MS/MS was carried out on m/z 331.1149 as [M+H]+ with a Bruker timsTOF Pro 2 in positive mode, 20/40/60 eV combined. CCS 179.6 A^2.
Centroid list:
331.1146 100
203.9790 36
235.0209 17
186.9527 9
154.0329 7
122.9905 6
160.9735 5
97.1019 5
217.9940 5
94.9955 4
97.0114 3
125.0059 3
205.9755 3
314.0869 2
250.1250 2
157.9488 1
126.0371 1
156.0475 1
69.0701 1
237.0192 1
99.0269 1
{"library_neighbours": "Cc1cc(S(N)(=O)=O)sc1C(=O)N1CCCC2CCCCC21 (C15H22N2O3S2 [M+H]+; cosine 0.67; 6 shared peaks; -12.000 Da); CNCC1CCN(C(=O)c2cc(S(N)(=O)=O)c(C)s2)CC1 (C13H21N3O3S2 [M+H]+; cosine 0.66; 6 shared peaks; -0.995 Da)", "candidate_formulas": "C14H22N2O3S2 (+1.3 ppm), C16H20F2O3S (-7.6 ppm), C25H14O (+9.6 ppm), C12H21F2O6P (+9.8 ppm); 71 CHNOPSFCl formulas within 10 ppm", "formula": "C14H22N2O3S2", "groups": "amide; sulfonamide; thiophene", "smiles": "Cc1cc(S(N)(=O)=O)sc1C(=O)N(C)CC1CCCCC1", "name": "N-(cyclohexylmethyl)-N,3-dimethyl-5-sulfamoylthiophene-2-carboxamide"}
